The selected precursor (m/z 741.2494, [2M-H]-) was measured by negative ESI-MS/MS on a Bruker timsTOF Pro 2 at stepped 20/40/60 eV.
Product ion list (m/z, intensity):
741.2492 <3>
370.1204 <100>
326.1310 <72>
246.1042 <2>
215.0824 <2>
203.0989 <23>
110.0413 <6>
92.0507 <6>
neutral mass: 371.1281
formula: C19H18FN3O4
groups: carboxylic acid; amide; benzene ring; furan; pyrazole; aryl fluoride
smiles: CC(C)c1c(C(=O)NCc2ccc(C(=O)O)o2)cnn1-c1ccc(F)cc1
